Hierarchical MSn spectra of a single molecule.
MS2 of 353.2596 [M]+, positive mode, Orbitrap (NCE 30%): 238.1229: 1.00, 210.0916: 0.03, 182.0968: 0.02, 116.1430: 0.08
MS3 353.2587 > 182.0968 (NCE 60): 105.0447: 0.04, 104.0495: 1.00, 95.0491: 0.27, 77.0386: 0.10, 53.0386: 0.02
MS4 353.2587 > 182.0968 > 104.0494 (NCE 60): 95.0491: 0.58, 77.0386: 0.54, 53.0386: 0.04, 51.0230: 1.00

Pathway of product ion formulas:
C23H33N2O+ -(C10H21NO)-> C13H12N+ -(C6H6)-> C7H6N+
{"formula": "C23H33N2O+", "smiles": "c1ccccc1C(CC[N+](C)(C(C)C)C(C)C)(C(N)=O)c1ccccc1", "name": "isopropamide"}
